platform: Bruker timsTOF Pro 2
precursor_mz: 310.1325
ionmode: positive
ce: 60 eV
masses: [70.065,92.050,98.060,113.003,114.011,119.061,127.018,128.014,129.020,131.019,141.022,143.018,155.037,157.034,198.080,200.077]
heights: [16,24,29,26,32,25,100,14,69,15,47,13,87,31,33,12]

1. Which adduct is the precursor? [M+H]+
2. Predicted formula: C15H20ClN3O2
3. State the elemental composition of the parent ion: C15H21ClN3O2+
4. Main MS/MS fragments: 155.037 C7H8ClN2+, 141.022 C6H6ClN2+, 129.020 C5H6ClN2+
5. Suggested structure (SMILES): Clc1cnccc1N1CCN(C(=O)C2(O)CCCC2)CC1
